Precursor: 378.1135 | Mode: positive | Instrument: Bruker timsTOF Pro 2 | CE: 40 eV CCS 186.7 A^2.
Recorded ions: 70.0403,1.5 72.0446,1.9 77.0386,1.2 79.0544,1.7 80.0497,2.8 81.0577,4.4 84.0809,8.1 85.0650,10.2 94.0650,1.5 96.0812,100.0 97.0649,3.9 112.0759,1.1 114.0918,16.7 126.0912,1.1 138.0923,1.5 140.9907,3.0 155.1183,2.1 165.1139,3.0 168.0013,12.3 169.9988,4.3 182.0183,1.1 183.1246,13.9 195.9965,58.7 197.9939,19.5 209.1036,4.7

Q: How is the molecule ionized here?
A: [M+H]+
Q: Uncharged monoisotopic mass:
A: 377.1055
Q: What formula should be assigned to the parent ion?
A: C17H18ClFN5O2+
Q: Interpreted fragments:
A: 195.9965 C9H4ClFNO+; 168.0013 C8H4ClFN+; 114.0918 C6H12NO+; 96.0812 C6H10N+; 85.0650 C5H9O+
Q: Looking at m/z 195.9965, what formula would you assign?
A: C9H4ClFNO+
Q: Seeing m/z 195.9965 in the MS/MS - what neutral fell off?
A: C8H14N4O
Q: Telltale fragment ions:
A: 84.0809 = tetrahydropyridinium (piperidine type)
Q: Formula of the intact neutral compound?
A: C17H17ClFN5O2
Q: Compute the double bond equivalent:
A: 11
Q: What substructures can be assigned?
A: amide, alcohol, benzene ring, indole, piperidine, aryl fluoride, aryl chloride
Q: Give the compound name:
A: 1-(3-chloro-5-fluoro-1H-indole-2-carbonyl)-3-[(1H-1,2,3-triazol-1-yl)methyl]piperidin-3-ol
Q: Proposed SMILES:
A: O=C(c1[nH]c2ccc(F)cc2c1Cl)N1CCCC(O)(Cn2ccnn2)C1
